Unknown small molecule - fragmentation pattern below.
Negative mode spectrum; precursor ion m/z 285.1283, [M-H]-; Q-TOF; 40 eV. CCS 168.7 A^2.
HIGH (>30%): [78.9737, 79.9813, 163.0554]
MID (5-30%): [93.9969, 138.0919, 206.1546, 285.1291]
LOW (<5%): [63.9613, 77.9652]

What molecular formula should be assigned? C13H22N2O3S
In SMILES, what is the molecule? NS(=O)(=O)CC1CCCN1C(=O)C1C2CCCCC21
